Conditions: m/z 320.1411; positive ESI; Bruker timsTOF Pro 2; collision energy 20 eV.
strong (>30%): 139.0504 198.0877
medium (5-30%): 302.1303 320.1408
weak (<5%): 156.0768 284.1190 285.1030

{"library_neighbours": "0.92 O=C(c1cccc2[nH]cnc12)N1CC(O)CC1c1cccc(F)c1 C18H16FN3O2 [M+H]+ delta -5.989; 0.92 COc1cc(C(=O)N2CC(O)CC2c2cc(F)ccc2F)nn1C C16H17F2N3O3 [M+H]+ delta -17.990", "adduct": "[M+H]+", "formula": "C16H18FN3O3", "fragments": "302.1303 C16H17FN3O2+, 198.0877 C8H12N3O3+, 139.0504 C6H7N2O2+", "groups": "amide, alcohol, methoxy, benzene ring, pyrrolidine, pyrazole, aryl fluoride", "smiles": "COc1cc(C(=O)N2CC(O)CC2c2cccc(F)c2)nn1C"}
